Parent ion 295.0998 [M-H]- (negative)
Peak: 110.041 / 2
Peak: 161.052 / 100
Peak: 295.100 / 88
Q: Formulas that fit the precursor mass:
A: C12H18F2O6 (-0.2 ppm), C16H13FN4O (-0.9 ppm), C13H14F2N4O2 (-4.7 ppm), C10H20N2O6S (+9.7 ppm); 36 CHNOPSFCl formulas within 10 ppm
Q: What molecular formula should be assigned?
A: C16H13FN4O
Q: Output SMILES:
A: Cc1cncc(NC(=O)c2ccn(-c3ccc(F)cc3)n2)c1
Q: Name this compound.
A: 1-(4-fluorophenyl)-N-(5-methylpyridin-3-yl)-1H-pyrazole-3-carboxamide
Q: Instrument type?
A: Bruker timsTOF Pro 2
Q: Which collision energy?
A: 20 eV
Q: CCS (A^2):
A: 176.3
